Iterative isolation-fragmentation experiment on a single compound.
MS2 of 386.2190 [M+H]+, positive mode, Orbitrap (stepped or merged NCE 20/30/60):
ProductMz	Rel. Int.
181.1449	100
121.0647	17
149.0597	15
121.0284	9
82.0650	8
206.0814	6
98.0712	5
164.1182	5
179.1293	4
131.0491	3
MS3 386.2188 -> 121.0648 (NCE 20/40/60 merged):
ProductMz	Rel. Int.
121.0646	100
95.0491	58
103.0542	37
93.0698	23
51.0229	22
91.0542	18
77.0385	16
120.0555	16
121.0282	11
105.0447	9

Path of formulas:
C20H28N5O3+ -(C12H19N5O2)-> C8H9O+
{"formula": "C20H27N5O3", "smiles": "CCOc1ccccc1C(=O)NCC(=O)N1CCC(c2nncn2CC)CC1"}
